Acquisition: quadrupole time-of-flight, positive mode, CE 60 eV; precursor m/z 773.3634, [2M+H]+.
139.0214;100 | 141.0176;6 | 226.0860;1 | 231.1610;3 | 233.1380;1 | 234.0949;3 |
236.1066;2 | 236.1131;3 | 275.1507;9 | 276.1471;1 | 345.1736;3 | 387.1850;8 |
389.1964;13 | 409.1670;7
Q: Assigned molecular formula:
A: C20H26N4O2S
Q: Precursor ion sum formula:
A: C40H53N8O4S2+
Q: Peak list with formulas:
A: 387.1850 C20H27N4O2S+, 275.1507 C14H19N4O2+, 139.0214 C7H7OS+
Q: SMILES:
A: CCc1ccsc1C(=O)N1CCCC(N(Cc2cncnc2)C(C)=O)CC1
